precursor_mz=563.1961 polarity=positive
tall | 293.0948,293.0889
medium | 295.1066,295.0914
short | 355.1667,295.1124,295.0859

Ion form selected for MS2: [2M+Na]+. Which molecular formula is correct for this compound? C12H18N2O3S. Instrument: Bruker timsTOF Pro 2. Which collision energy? 20 eV. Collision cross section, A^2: 239.5.
